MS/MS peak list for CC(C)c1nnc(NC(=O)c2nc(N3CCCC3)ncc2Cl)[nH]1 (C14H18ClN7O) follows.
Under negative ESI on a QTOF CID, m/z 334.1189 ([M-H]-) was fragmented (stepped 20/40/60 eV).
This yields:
strong (>30%): 151.062 [C6H7N4O-] 334.118 [C14H17ClN7O-]
medium (5-30%): 135.031 [C5H3N4O-] 136.039
CCS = 200.0
